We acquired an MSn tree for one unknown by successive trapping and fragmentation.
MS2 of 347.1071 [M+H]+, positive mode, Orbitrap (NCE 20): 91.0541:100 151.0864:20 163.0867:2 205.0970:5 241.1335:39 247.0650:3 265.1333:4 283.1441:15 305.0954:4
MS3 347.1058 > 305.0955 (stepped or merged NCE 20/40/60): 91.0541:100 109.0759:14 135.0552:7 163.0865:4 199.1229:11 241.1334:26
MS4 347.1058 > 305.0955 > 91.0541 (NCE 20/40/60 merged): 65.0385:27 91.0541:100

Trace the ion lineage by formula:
C17H19N2O4S+ -(C2H2O)-> C15H17N2O3S+ -(C8H10N2O3S)-> C7H7+
Formula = C17H18N2O4S
Smiles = CC(=O)Nc1cccc(NC(=O)CS(=O)(=O)Cc2ccccc2)c1
